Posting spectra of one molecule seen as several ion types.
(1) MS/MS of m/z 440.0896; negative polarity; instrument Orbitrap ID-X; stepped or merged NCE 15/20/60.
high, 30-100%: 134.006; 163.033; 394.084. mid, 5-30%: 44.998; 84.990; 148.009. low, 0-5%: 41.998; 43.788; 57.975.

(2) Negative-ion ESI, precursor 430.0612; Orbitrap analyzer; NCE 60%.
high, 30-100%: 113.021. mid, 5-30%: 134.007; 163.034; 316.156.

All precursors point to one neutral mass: 395.0914 from 440.0896 as [M+HCOO]-, 395.0918 from 430.0612 as [M+Cl]-.
Formula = C18H16F3N3O2S
Fragments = from the [M+Cl]- precursor, 134.007 C7H4NS-; 113.021 C6H3F2-
Smiles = CN(CC(=O)NCc1ccc(OC(F)(F)F)cc1)c1nc2ccccc2s1
